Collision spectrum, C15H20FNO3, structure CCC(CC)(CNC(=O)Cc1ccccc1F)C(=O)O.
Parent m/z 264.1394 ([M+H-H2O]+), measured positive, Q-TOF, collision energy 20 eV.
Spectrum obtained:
m=83.0860 i=6 (C6H11+) / m=100.1131 i=100 (C6H14N+) / m=109.0456 i=13 (C7H6F+) / m=154.0672 i=17 (C8H9FNO+) / m=166.0672 i=4 (C9H9FNO+) / m=236.1454 i=58 (C14H19FNO+) / m=264.1422 i=3 (C15H19FNO2+).
Collision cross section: 157.4
